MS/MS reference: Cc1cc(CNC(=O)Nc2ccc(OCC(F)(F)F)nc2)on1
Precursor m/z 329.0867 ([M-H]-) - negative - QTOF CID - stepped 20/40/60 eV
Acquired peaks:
- Strong, above 30% of base peak: 108.033 [C5H4N2O-]	191.043
- Medium, 5-30%: 96.009	107.025 [C5H3N2O-]	137.035 [C6H5N2O2-]	151.031 [C7H4FN2O-]	171.037	329.088 [C13H12F3N4O3-]
- Weak, below 5%: 119.024 [C6H3N2O-]
CCS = 188.8
